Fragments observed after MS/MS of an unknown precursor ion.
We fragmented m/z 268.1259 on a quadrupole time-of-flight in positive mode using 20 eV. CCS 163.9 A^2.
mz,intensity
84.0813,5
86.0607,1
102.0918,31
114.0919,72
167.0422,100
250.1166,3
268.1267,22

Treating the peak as [M+H]+ leaves a neutral of 268.1259 - 1.0073 = 267.1186 Da.
10 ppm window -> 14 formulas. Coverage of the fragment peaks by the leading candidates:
C8H21N5OS2 -0.5 ppm, 100%
C13H15F2N3O +1.1 ppm, 100%
C8H18FN5O2S +7.9 ppm, 98%
Coverage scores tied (C13H15F2N3O, C8H21N5OS2); formula set to C13H15F2N3O (+1.1 ppm, RDBE 7).
Identify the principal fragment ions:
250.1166 C13H14F2N3+, loss of water (H2O)
167.0422 C8H5F2N2+, loss of C5H11NO
114.0919 C6H12NO+, loss of C7H4F2N2
102.0918 C5H12NO+, loss of C8H4F2N2
84.0813 C5H10N+, loss of C8H6F2N2O
Assigned: 3-[(4-cyano-2,6-difluorophenyl)amino]-N-propylpropanamide / C13H15F2N3O / CCCNC(=O)CCNc1c(F)cc(C#N)cc1F
